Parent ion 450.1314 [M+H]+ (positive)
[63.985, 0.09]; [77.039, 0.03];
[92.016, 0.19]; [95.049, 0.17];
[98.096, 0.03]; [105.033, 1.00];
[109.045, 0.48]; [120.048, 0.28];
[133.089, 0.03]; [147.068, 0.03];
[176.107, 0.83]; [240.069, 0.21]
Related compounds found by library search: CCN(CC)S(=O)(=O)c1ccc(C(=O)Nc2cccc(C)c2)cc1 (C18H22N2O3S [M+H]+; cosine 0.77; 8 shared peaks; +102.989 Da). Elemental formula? C21H24FN3O3S2. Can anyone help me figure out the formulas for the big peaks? 120.048 C4H10NOS+, 109.045 C7H6F+, 105.033 C7H5O+. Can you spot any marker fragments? 109.045 = fluorobenzyl, 105.033 = benzoyl, 77.039 = phenyl. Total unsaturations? 11. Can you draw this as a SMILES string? CCN(CC)S(=O)(=O)c1ccc(C(=O)N2CCN=C2SCc2cccc(F)c2)cc1. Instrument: Orbitrap ID-X. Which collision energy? 60% (normalized).
